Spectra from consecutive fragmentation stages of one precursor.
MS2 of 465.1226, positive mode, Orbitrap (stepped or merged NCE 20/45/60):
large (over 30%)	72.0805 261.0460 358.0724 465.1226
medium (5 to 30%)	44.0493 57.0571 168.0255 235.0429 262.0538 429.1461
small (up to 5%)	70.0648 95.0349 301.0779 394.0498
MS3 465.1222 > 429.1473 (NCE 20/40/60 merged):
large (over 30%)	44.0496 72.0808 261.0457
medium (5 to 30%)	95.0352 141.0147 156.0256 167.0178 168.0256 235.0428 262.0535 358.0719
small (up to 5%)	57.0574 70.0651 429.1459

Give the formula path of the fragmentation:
C18H19ClF5N6O+ -(ClH)-> C18H18F5N6O+
{"adduct": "[M+H]+", "formula": "C18H18ClF5N6O", "class": "Organoheterocyclic compounds > Diazines > Pyrimidines and pyrimidine derivatives", "smiles": "CNCCCOc1cc(F)c(-c2c(Cl)nc3ncnn3c2NC(C)C(F)(F)F)c(F)c1", "name": "Cevipabulin"}
